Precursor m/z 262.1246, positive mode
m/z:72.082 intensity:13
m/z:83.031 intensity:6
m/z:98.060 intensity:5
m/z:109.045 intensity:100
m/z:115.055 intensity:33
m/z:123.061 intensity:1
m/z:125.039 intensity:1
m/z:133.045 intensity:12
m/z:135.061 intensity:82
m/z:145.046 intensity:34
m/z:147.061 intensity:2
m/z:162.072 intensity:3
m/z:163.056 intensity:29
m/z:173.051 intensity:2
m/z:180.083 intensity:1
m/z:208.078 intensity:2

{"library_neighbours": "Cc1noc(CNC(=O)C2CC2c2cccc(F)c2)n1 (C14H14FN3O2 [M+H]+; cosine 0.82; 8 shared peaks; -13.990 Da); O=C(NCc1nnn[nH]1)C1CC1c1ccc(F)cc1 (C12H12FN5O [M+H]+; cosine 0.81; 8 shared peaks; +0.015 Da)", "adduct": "[M+H]+", "formula": "C15H16FNO2", "groups": "imide, benzene ring, aryl fluoride", "smiles": "C=C(C)CN1C(=O)CC(Cc2ccc(F)cc2)C1=O", "instrument": "Bruker timsTOF Pro 2", "collision_energy": "40 eV", "ccs": "153.9"}
